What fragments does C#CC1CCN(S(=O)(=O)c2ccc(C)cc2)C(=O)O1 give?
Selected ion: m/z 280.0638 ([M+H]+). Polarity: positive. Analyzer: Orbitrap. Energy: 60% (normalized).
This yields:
major: 91.0538, 109.0644
moderate: 65.0382
minor: 80.0492
